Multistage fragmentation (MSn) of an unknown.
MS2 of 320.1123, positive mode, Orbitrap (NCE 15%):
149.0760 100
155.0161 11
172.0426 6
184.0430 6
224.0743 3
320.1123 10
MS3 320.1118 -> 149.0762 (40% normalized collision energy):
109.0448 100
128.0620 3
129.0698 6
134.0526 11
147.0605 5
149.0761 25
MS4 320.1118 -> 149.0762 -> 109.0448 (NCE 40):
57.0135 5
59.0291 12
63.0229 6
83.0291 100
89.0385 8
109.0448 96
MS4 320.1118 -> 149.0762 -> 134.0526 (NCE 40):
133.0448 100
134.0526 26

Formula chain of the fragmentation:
C17H19FNO2S+ -(C7H9NO2S)-> C10H10F+ -(C3H4)-> C7H6F+
C17H19FNO2S+ -(C7H9NO2S)-> C10H10F+ -(CH3)-> C9H7F+
Q: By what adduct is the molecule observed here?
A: [M+H]+
Q: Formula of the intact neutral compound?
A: C17H18FNO2S
Q: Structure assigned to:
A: Ro 67-7476
Q: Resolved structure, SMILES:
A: Cc1ccc(S(=O)(=O)N2CCCC2c2ccc(F)cc2)cc1
